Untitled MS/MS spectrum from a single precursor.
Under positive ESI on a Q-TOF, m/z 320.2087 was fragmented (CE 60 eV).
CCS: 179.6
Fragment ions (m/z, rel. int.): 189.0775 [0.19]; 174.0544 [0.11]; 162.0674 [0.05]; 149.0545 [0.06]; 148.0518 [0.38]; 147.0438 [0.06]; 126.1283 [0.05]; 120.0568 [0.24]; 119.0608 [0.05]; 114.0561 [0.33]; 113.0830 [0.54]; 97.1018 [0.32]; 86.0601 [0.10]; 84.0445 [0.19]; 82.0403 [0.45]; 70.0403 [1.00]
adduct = [M+H]+
formula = C16H25N5O2
smiles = CC1CCC(N2CC(C(=O)N(C)Cc3nnc[nH]3)CC2=O)CC1
